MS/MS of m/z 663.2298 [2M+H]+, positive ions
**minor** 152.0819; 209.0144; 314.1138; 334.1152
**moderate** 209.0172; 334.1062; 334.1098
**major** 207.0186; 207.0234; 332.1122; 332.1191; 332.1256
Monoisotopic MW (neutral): 331.1103
Neutral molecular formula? C15H17N5O2S
Peak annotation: 152.0819 C7H10N3O+
Common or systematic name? 2,3-dimethyl-5-oxo-N-(5-propyl-1H-pyrazol-3-yl)-5H-[1,3]thiazolo[3,2-a]pyrimidine-6-carboxamide
Structural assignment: CCCc1cc(NC(=O)c2cnc3sc(C)c(C)n3c2=O)n[nH]1
Instrument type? Bruker timsTOF Pro 2
CE: 40 eV
